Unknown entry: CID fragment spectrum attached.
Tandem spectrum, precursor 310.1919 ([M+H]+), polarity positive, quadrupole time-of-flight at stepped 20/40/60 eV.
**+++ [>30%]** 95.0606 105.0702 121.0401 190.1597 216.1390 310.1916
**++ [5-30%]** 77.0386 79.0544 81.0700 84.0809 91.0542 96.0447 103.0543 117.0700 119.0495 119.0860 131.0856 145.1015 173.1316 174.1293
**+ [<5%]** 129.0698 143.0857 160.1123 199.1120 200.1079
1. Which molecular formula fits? C19H23N3O
2. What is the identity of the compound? 3-methyl-2-(4-methylphenyl)-N-(pyridin-4-yl)piperidine-1-carboxamide
3. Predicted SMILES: Cc1ccc(C2C(C)CCCN2C(=O)Nc2ccncc2)cc1
